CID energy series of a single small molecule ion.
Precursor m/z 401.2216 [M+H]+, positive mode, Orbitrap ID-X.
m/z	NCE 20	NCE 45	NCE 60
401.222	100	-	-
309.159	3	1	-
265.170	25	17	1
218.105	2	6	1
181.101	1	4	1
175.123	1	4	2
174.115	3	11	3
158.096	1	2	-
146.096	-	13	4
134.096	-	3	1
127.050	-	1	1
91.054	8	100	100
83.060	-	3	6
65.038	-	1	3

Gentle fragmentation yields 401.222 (C26H29N2O2+) as the main ion, while stronger fragmentation makes 91.054 (C7H7+) the main ion.
Determine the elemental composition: C26H28N2O2
Predicted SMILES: O=C(OCc1ccccc1)C1CN(Cc2ccccc2)CCN1Cc1ccccc1
